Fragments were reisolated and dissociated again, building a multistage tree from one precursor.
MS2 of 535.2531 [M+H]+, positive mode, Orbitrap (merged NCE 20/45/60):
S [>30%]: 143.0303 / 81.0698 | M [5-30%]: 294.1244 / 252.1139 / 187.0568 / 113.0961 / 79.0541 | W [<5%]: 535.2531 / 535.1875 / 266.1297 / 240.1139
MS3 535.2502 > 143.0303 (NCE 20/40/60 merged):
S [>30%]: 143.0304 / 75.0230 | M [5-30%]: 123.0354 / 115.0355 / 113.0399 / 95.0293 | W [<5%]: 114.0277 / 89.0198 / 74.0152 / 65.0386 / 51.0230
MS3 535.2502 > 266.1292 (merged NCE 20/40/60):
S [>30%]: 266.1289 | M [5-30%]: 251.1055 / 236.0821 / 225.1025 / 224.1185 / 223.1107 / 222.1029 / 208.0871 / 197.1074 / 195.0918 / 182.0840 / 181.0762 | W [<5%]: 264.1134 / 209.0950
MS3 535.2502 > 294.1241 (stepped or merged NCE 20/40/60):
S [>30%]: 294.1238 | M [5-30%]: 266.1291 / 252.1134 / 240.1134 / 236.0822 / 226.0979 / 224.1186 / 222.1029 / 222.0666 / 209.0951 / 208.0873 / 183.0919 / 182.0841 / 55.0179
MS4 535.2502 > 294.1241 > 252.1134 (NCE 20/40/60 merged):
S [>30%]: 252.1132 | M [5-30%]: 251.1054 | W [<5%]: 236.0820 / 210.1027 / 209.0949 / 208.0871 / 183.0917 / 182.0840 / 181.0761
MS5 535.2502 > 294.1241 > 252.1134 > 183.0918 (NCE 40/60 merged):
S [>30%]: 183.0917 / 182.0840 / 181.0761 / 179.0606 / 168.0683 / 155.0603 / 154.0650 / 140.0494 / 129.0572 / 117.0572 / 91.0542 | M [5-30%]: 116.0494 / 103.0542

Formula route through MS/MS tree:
C30H33F2N4O3+ -(C14H17F2NO2)-> C16H16N3O+
C30H33F2N4O3+ -(C13H17F2NO)-> C17H16N3O2+ -(C2H2O)-> C15H14N3O+
{"formula": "C30H32F2N4O3", "smiles": "c1(C)onc(C)c1-c1ccc2c(c1)nc(C1CCCC(=O)N1c1ccc(F)c(F)c1)n2C1CCC(OC)CC1", "name": "Inobrodib"}
